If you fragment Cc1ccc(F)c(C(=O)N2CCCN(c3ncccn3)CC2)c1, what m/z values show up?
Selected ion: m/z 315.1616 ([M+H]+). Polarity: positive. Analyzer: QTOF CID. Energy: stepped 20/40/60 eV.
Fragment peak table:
> 83.030 77;
> 109.046 322 C7H6F+;
> 137.041 999 C8H6FO+;
> 194.098 44 C11H13FNO+;
> 315.162 844 C17H20FN4O+
